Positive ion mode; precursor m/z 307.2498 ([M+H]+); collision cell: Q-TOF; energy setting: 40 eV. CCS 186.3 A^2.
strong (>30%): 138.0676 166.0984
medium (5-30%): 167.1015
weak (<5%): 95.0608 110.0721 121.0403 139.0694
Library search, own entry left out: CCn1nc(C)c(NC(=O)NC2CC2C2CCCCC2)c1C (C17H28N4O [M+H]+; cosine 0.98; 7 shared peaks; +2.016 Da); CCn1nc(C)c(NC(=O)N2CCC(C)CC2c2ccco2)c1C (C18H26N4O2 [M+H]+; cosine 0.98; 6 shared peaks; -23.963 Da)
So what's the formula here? C17H30N4O
For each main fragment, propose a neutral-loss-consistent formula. 166.0984 C8H12N3O+, 138.0676 C6H8N3O+
Unsaturation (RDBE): 5
Contained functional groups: urea; pyrazole
Give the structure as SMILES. CCC1CCC(N(C)C(=O)Nc2c(C)nn(CC)c2C)CC1
